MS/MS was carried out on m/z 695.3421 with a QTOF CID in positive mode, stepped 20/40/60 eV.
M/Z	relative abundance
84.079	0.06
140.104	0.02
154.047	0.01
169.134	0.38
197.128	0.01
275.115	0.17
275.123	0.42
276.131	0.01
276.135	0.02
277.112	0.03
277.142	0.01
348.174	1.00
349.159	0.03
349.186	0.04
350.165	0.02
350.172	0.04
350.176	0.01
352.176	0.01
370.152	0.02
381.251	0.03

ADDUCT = [2M+H]+
FORMULA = C18H25N3O2S
FRAGMENTS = 348.174 C18H26N3O2S+; 169.134 C9H17N2O+; 84.079 C5H10N+
RDBE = 8
SMILES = CCNC(=O)C1(NCC(=O)N2CCSc3ccccc32)CCCC1
